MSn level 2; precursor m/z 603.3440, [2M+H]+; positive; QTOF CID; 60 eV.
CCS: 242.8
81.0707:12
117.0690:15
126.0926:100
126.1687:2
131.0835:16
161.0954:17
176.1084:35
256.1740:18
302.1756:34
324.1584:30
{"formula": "C18H23NO3", "smiles": "C=CC(CC(=O)NC1CCC(C(=O)O)CC1)c1ccccc1", "name": "4-(3-phenylpent-4-enamido)cyclohexane-1-carboxylic acid"}
